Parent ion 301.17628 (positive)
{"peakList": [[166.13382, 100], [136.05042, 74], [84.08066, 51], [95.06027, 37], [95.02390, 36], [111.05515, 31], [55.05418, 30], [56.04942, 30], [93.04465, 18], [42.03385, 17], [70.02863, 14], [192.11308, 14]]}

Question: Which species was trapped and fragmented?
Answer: [M+H]+
Question: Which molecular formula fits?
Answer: C15H20N6O
Question: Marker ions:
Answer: 84.08066 = tetrahydropyridinium (piperidine type)
Question: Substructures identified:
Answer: urea; piperidine; pyrazole; pyrimidine
Question: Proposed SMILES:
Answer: Cc1nccc(NC(=O)N2CCC(c3cnn(C)c3)CC2)n1
Question: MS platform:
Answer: Orbitrap ID-X, MSn scans merged into one pseudo-MS2
Question: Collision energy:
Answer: merged NCE 20/30/40/60
